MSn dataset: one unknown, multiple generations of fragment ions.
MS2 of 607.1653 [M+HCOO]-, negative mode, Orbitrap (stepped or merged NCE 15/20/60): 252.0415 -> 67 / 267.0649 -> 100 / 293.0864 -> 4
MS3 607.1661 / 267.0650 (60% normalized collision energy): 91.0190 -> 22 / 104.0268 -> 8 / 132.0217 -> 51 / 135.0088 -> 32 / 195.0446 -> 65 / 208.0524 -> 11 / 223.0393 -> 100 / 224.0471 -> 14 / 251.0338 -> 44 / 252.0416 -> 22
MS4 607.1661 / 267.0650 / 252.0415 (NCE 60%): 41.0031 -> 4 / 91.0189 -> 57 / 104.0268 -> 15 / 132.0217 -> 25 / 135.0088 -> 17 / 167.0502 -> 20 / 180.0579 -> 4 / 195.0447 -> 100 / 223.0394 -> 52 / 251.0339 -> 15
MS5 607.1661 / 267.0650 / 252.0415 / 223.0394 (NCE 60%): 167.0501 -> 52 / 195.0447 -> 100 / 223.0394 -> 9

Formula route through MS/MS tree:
C28H31O15-, minus C12H20O11 gives C16H11O4-, minus CH3 gives C15H8O4-, minus CHO gives C14H7O3-
1. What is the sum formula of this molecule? C27H30O13
2. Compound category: Isoflavonoids / Isoflavonoid O-glycosides
3. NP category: Shikimates and Phenylpropanoids / Isoflavonoids / Isoflavones
4. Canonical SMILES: COc1ccc(-c2coc3cc(OC4OC(COC5OCC(O)(CO)C5O)C(O)C(O)C4O)ccc3c2=O)cc1
5. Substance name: 4'-Methoxy-7-[6-O-D-apio-beta-D-furanosyl-beta-D-glucopyranosyloxy]isoflavone
